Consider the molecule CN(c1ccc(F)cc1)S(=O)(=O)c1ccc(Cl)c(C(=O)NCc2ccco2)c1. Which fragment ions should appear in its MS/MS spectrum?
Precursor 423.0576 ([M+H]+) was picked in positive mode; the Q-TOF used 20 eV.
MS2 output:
s (above 30% of base peak): 81.0337 [C5H5O+]	326.0052 [C14H10ClFNO3S+] | m (5-30%): 355.0317 [C15H13ClFN2O3S+]	423.0568 [C19H17ClFN2O4S+] | w (below 5%): 125.0640
Collision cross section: 185.9
